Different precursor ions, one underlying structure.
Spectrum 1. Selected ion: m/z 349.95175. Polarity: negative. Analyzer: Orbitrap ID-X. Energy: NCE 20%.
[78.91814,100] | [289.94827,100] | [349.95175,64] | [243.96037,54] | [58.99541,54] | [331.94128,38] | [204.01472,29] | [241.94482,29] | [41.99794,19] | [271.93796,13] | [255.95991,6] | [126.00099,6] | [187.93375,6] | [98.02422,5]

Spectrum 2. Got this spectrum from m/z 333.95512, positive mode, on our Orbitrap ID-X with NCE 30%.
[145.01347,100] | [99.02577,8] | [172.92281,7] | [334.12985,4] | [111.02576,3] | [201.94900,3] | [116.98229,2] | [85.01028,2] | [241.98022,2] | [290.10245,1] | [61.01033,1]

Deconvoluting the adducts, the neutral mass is 350.9590 from 349.95175 as [M-H]-; 350.9584 from 333.95512 as [M+H-H2O]+.
1. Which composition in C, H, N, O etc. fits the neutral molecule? C11H14BrNO3S2
2. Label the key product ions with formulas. from the [M-H]- precursor, 331.94128 C11H11BrNO2S2-, 289.94827 C9H9BrNO3S-, 243.96037 C8H7BrNO3-, 78.91814 Br-, 58.99541 C2H3S-
3. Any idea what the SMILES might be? O=C(NCC1(O)CSCCSC1)c1ccc(Br)o1
4. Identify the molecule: 5-Bromo-N-[(6-hydroxy-1,4-dithiepan-6-yl)methyl]furan-2-carboxamide
